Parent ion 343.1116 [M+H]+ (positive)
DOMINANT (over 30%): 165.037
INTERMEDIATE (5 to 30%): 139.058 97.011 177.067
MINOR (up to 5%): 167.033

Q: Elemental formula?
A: C18H18N2O3S
Q: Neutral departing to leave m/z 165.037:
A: C9H10N2O2
Q: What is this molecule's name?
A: N-(2-methyl-3-oxo-3,4-dihydro-2H-1,4-benzoxazin-6-yl)-4,5,6,7-tetrahydro-1-benzothiophene-2-carboxamide
Q: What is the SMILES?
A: CC1Oc2ccc(NC(=O)c3cc4c(s3)CCCC4)cc2NC1=O
Q: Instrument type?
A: Bruker timsTOF Pro 2
Q: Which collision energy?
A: 40 eV
Q: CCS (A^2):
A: 187.4
